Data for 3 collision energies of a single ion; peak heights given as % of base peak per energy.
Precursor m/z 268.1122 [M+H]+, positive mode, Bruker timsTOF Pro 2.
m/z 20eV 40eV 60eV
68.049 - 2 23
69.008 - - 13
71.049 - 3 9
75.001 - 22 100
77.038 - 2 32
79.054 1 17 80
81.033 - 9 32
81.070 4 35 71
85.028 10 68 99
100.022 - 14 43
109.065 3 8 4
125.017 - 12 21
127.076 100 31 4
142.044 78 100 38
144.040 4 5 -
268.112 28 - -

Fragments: 142.044 C5H8N3S+, 127.076 C7H11O2+, 125.017 C5H5N2S+, 85.028 C4H5O2+, 81.070 C6H9+, 81.033 C5H5O+, 79.054 C6H7+, 77.038 C6H5+
Formula: C12H17N3O2S
Name: N-(5-cyclopropyl-1,3,4-thiadiazol-2-yl)-3-(oxolan-2-yl)propanamide
Smiles: O=C(CCC1CCCO1)Nc1nnc(C2CC2)s1
